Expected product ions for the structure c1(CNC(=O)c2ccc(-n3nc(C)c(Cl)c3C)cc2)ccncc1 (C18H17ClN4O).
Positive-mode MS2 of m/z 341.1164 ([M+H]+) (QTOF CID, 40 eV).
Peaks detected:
LARGE (30-100%):
233.048
MEDIUM (5-30%):
107.061,164.027,205.052,207.059,341.117
SMALL (0-5%):
80.050,92.050,93.057,108.068,170.081
CCS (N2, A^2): 197.5
